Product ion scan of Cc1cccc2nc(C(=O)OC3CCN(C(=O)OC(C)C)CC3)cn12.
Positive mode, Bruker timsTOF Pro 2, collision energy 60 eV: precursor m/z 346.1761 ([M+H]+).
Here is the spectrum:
159.056 100 C9H7N2O+
131.061 65 C8H7N2+
128.071 4 C6H10NO2+
104.050 18
103.030 5
84.081 32 C5H10N+
78.034 2 C5H4N+
77.038 3
67.054 2 C5H7+
